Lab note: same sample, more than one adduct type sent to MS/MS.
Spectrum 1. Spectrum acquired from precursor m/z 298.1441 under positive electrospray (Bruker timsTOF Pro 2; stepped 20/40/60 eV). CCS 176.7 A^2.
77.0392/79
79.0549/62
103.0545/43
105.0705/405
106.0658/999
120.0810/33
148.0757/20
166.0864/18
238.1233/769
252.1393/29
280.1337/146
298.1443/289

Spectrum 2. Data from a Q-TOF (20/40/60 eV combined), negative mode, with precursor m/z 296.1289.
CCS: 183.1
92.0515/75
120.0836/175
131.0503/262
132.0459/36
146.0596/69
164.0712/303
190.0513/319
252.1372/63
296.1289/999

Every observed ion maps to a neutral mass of 297.1368 from 298.1441 as [M+H]+; 297.1362 from 296.1289 as [M-H]-.
{"formula": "C18H19NO3", "fragments": "from the [M-H]- precursor, 190.0513 C10H8NO3-; 164.0712 C9H10NO2-; 131.0503 C9H7O-; 120.0836 C8H10N-; 92.0515 C6H6N-", "smiles": "Cc1ccc(CC(=O)Nc2ccc(CCC(=O)O)cc2)cc1", "name": "3-{4-[2-(4-methylphenyl)acetamido]phenyl}propanoic acid"}
